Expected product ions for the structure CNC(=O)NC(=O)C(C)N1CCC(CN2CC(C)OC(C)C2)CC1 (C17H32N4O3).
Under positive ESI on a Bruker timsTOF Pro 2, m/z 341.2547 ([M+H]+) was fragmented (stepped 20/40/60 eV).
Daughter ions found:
341.255	44	C17H33N4O3+
310.213	664	C16H28N3O3+
239.212	101	C14H27N2O+
226.155	54	C11H20N3O2+
196.170	54	C12H22NO+
195.113	999	C10H15N2O2+
169.134	286	C9H17N2O+
167.118	44	C9H15N2O+
128.107	53	C7H14NO+
126.128	58	C8H16N+
124.112	310	C8H14N+
98.097	73	C6H12N+
CCS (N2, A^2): 181.6
